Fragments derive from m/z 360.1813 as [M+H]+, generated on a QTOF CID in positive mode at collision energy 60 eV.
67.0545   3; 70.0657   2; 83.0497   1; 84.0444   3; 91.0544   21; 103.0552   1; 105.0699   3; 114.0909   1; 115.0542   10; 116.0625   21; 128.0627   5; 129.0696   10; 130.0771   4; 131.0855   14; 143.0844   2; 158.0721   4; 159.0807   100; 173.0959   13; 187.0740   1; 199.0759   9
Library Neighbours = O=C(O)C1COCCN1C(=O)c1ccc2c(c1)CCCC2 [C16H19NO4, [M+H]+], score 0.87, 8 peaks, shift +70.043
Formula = C20H25NO5
Fragments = 159.0807 C11H11O+; 131.0855 C10H11+; 129.0696 C10H9+; 116.0625 C9H8+; 115.0542 C9H7+
Groups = carboxylic acid, amide, benzene ring, furan
Smiles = Cc1cc2occ(CC(=O)N(CCC(=O)O)C3CCOCC3)c2cc1C
